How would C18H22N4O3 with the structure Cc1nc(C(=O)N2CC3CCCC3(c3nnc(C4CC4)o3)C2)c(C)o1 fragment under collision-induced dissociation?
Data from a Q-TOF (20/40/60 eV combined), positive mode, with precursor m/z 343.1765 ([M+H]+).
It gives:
82.0287 ... 22, 96.0448 ... 3, 105.0697 ... 3, 108.0810 ... 2, 124.0397 ... 100, 218.1287 ... 3, 220.1443 ... 2, 246.1240 ... 13, 343.1767 ... 92
Collision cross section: 182.5
